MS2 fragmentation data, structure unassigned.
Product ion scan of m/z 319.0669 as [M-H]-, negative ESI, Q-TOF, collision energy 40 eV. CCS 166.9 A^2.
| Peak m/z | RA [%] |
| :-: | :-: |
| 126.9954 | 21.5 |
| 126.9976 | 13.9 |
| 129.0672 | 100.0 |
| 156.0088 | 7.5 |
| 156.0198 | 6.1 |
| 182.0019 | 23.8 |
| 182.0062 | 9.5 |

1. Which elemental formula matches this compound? C13H15ClF2N2O3
2. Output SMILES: O=C(NCc1cc(Cl)ccc1OC(F)F)N1CCOCC1
